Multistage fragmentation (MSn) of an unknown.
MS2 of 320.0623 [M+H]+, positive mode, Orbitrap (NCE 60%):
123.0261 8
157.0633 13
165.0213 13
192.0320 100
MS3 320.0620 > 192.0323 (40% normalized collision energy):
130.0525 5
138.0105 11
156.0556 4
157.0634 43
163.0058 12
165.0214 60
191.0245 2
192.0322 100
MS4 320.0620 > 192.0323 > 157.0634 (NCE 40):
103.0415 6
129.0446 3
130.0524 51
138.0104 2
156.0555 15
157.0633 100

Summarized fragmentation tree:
C15H15ClN3OS+ -(C6H8OS)-> C9H7ClN3+ -(Cl)-> C9H7N3+
Formula	C15H14ClN3OS
Smiles	OC(CCNc1ncnc2ccc(Cl)cc12)c1ccsc1
